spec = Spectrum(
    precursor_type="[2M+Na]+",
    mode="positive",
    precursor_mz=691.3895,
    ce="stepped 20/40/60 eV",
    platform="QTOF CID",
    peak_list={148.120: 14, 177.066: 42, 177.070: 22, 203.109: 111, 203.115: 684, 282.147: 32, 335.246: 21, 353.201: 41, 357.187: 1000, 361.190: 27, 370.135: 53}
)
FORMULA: C17H26N4O3
RDBE: 7
SMILES: CCN1CC(NC(=O)N(C)Cc2ncc(C)c(OC)c2C)CC1=O
NAME: 3-(1-ethyl-5-oxopyrrolidin-3-yl)-1-[(4-methoxy-3,5-dimethylpyridin-2-yl)methyl]-1-methylurea
